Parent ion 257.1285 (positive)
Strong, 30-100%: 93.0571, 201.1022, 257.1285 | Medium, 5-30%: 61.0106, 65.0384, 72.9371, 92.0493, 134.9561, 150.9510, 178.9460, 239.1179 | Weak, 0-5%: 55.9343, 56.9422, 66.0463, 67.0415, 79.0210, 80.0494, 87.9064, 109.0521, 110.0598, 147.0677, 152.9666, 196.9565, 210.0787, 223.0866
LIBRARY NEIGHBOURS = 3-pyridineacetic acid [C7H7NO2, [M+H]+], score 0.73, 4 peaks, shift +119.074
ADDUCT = [M+H]+
CANDIDATE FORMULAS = C15H16N2O2 (+0.2 ppm), C8H16N8S (-2.5 ppm), C12H20ClF3 (+2.6 ppm), C10H17ClN6 (+3.5 ppm); 10 CHNOPSFCl formulas within 5 ppm
FORMULA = C15H16N2O2
FRAGMENTS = 239.1179 C15H15N2O+; 201.1022 C12H13N2O+; 93.0571 C6H7N+; 92.0493 C6H6N+; 65.0384 C5H5+
NEUTRAL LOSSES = H2O (water) to 239.1179
SMILES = N(C(=O)CC)c1cccc(OCc2cccnc2)c1
INSTRUMENT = Orbitrap ID-X, MSn scans merged into one pseudo-MS2
COLLISION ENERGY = stepped or merged NCE 15/20/30/40/60
